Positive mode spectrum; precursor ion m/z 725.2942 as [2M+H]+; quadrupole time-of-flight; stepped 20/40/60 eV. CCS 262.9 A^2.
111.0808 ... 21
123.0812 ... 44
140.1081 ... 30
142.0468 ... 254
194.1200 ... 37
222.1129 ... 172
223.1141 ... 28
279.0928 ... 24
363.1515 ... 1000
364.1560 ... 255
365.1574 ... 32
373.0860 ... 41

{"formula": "C19H20F2N2O3", "fragments": "363.1515 C19H21F2N2O3+, 222.1129 C12H16NO3+, 142.0468 C7H6F2N+", "smiles": "C#CC(NC(=O)C1CC(=O)N(c2ccc(F)c(F)c2)C1)C1CCOCC1"}
